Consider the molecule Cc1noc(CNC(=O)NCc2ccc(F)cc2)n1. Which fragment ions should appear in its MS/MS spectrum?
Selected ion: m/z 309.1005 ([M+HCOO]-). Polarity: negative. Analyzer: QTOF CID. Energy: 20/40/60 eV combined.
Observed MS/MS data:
71.0253 [8] [C2H3N2O-]
150.0369 [5] [C8H5FNO-]
151.0404 [4]
179.0627 [40] [C9H8FN2O-]
263.0956 [100] [C12H12FN4O2-]
CCS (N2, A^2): 174.7
